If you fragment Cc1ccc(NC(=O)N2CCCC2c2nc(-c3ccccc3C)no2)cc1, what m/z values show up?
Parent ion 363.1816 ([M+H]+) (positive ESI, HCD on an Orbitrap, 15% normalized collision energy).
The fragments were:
strong (>30%): 70.0649 [C4H8N+] 230.1289 [C13H16N3O+]
medium (5-30%): 159.0551 [C9H7N2O+] 203.1178 [C12H15N2O+] 228.1132 [C13H14N3O+] 363.1810 [C21H23N4O2+]
weak (<5%): 231.1129
